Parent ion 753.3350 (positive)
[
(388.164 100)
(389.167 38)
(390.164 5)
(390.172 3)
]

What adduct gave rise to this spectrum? [2M+Na]+
Assigned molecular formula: C21H23N3O3
Annotated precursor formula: C42H46N6NaO6+
Annotate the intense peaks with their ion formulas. 388.164 C21H23N3NaO3+
Instrument: Bruker timsTOF Pro 2
Energy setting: 20 eV
Collision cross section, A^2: 275.0
